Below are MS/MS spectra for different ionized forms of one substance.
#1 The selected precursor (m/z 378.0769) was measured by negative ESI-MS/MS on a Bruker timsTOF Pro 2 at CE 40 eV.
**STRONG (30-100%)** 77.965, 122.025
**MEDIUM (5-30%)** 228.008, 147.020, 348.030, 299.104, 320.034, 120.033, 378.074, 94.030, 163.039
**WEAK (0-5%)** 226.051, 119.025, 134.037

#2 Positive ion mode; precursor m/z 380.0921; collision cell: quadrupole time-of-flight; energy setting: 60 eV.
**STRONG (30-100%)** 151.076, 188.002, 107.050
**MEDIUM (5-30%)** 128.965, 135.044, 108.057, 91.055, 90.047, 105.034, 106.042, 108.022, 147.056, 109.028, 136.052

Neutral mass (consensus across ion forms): 379.0842 from 378.0769 as [M-H]-; 379.0848 from 380.0921 as [M+H]+
Question: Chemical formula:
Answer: C16H17N3O6S
Question: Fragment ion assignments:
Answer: from the [M-H]- precursor, 348.030 C14H10N3O6S-; 299.104 C16H15N2O4-; 228.008 C7H6N3O4S-; 147.020 C7H3N2O2-; 77.965 NO2S-
Question: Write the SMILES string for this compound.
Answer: COc1ccc(Cc2noc(-c3cc(S(N)(=O)=O)oc3C)n2)cc1OC
